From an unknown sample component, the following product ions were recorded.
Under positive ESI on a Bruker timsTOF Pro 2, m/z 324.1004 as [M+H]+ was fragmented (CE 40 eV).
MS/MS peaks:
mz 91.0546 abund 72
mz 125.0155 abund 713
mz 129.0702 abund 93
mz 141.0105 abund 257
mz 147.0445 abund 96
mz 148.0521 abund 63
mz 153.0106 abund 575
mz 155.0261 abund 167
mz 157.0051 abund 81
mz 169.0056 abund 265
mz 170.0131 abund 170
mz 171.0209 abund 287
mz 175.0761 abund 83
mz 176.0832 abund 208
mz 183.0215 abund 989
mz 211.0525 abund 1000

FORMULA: C16H18ClNO4
SMILES: Clc1cc(CCN2C(=O)CC(C)C2=O)cc2c1OCCCO2
NAME: 1-[2-(9-chloro-3,4-dihydro-2H-1,5-benzodioxepin-7-yl)ethyl]-3-methylpyrrolidine-2,5-dione
